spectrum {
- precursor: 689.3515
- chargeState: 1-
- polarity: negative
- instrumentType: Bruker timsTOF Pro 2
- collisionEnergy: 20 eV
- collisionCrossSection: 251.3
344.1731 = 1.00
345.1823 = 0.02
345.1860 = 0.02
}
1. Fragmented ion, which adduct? [2M-H]-
2. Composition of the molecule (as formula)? C17H23N5O3
